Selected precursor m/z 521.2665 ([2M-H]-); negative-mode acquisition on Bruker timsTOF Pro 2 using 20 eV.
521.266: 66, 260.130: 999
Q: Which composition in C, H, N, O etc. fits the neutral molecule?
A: C15H19NO3
Q: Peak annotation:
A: 260.130 C15H18NO3-
